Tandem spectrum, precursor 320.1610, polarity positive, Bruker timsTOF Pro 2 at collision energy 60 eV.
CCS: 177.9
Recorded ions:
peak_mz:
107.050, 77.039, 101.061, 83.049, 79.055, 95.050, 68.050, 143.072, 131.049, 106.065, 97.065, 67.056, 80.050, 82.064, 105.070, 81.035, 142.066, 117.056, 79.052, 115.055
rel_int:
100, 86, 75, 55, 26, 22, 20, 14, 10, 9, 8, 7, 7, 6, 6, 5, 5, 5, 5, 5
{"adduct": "[M+H]+", "precursor_ion": "C16H22N3O4+", "diagnostic_ions": "107.050 = hydroxybenzyl; 77.039 = phenyl", "formula": "C16H21N3O4", "groups": "alcohol; benzene ring", "smiles": "OCc1ccc(OCc2cn(CC3(O)CCCOC3)nn2)cc1", "name": "3-[(4-{[4-(hydroxymethyl)phenoxy]methyl}-1H-1,2,3-triazol-1-yl)methyl]oxan-3-ol"}
